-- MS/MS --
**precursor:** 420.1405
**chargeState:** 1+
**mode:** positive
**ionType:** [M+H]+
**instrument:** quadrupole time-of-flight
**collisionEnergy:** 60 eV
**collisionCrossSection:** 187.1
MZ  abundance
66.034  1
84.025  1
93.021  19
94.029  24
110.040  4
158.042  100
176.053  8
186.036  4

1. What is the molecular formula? C17H23F2N3O5S
2. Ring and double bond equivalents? 7
3. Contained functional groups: amide; sulfonamide; pyridine; piperidine; morpholine
4. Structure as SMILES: O=C(c1cccc(OCC(F)F)n1)N1CCCC(S(=O)(=O)N2CCOCC2)C1
5. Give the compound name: 4-({1-[6-(2,2-difluoroethoxy)pyridine-2-carbonyl]piperidin-3-yl}sulfonyl)morpholine
